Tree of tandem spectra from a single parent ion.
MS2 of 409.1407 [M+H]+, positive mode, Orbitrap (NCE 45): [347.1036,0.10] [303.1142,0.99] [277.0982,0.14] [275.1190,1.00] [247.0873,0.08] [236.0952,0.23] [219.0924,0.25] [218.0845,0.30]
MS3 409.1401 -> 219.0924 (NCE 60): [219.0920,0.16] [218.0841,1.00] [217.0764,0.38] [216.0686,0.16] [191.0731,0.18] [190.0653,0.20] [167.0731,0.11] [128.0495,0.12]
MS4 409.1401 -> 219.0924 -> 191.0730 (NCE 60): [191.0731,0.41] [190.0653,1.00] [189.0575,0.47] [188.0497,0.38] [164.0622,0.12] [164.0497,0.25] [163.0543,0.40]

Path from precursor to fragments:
C22H21N2O6+ -(C7H10O6)-> C15H11N2+ -(CH2N)-> C14H9N+
{"formula": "C22H20N2O6", "smiles": "CCC1(O)C(=O)OCc2c1cc1n(c2=O)C(OCCO)c2cc3ccccc3nc2-1"}
